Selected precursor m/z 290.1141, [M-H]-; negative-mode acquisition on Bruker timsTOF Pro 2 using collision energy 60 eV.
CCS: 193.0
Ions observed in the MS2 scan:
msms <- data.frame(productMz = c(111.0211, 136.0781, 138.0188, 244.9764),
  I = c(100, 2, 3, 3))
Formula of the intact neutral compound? C14H17N3O4
Inferred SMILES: CC(C)c1ccoc1C(=O)NCCn1cnc(C(=O)O)c1
